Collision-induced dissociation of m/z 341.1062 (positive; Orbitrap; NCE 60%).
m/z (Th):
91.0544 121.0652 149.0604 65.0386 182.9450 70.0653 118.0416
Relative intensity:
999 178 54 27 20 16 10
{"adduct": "[M+H]+", "neutral_mass": "340.0994", "precursor_ion": "C17H17N4O2S+", "fragments": "149.0604 C9H9O2+, 121.0652 C8H9O+, 91.0544 C7H7+", "diagnostic_ions": "91.0544 = benzyl/tropylium", "formula": "C17H16N4O2S", "rdbe": "12", "groups": "ester, methoxy, thioether, benzene ring", "smiles": "COC(=O)c1ccc(CSc2nnnn2Cc2ccccc2)cc1"}
